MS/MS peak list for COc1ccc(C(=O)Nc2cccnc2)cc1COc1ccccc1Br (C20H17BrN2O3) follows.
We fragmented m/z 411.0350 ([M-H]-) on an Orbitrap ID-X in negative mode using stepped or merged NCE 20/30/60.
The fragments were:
large (over 30%): 78.9182 [Br-] / 211.0868 [C13H11N2O-] / 239.0817 [C14H11N2O2-] / 411.0349 [C20H16BrN2O3-] | medium (5 to 30%): 119.0495 [C8H7O-] / 170.9443 [C6H4BrO-] / 225.0660 [C13H9N2O2-] / 240.0896 [C14H12N2O2-]
